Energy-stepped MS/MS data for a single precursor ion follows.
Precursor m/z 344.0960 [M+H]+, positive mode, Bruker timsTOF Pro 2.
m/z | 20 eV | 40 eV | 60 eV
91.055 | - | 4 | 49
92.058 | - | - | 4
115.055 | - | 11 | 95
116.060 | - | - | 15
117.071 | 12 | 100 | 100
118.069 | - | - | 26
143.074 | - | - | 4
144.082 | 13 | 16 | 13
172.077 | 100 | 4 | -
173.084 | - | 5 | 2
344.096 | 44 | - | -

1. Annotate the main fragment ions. 172.077 C11H10NO+, 144.082 C10H10N+, 91.055 C7H7+
2. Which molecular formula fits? C18H17NO4S
3. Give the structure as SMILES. COc1cccc(S(=O)(=O)Cc2coc(-c3ccc(C)cc3)n2)c1
